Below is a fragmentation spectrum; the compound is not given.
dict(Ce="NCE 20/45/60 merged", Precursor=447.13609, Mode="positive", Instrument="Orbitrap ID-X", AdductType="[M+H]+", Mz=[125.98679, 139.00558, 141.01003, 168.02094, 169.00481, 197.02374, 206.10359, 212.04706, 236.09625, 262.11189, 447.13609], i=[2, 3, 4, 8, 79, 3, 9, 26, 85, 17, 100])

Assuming [M+H]+, what neutral mass results? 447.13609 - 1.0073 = 446.1288 Da.
formula_candidates=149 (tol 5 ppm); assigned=C20H23ClN6O2S; error=-0.8 ppm; rdbe=12
Peak-by-peak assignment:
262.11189 C12H16N5S+, loss of C8H8ClNO2
236.09625 C10H14N5S+, loss of C10H10ClNO2
212.04706 C10H11ClNO2+, loss of C10H13N5S
169.00481 C8H6ClO2+, loss of C12H18N6S
168.02094 C8H7ClNO+, loss of C12H17N5OS
141.01003 C7H6ClO+, loss of C13H18N6OS
Fragmentation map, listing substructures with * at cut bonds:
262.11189 *CCn1ncc2c(N3CCCC3)nc(SC)nc21
236.09625 *n1ncc2c(N3CCCC3)nc(SC)nc21
212.04706 *CCNC(=O)c1cc(Cl)ccc1OC
169.00481 *C(=O)c1cc(Cl)ccc1OC
Structure: COc1ccc(Cl)cc1C(=O)NCCn1ncc2c(N3CCCC3)nc(SC)nc21 (C20H23ClN6O2S).
